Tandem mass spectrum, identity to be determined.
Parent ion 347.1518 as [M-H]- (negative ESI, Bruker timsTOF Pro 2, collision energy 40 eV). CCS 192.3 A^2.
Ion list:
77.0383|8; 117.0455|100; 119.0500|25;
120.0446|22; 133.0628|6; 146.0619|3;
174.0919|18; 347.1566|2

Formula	C20H20N4O2
Smiles	O=C(NC1CCN(C(=O)c2cnc3ccccn23)CC1)c1ccccc1
Name	N-(1-{imidazo[1,2-a]pyridine-3-carbonyl}piperidin-4-yl)benzamide
